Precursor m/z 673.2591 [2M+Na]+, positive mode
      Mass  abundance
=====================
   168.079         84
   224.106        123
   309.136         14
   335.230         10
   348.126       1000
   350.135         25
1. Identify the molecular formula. C16H23NO4S
2. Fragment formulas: 224.106 C13H15NNaO+; 168.079 C10H11NNa+
3. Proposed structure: CC(O)CS(=O)(=O)C(C)C(=O)N1c2ccccc2CCC1C
4. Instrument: Bruker timsTOF Pro 2
5. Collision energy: 60 eV
6. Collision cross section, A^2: 254.7
